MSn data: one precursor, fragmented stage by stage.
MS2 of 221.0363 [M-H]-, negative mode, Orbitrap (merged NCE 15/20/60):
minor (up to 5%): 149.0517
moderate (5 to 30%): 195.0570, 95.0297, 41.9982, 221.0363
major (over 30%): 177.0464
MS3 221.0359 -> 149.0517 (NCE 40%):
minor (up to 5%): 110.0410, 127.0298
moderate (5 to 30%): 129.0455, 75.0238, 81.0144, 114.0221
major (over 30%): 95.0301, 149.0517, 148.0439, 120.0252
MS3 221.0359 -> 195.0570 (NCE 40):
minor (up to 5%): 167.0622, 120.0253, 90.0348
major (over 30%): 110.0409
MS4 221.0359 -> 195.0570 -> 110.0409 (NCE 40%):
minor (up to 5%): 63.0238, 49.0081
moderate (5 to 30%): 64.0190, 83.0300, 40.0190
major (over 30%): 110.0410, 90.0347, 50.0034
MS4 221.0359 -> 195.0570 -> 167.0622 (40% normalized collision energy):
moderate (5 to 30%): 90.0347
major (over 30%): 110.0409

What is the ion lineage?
C10H6FN2O3- -(C2O3)-> C8H6FN2-
{"formula": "C10H7FN2O3", "smiles": "OC(=O)Cn1cnc2ccc(F)cc2c1=O"}
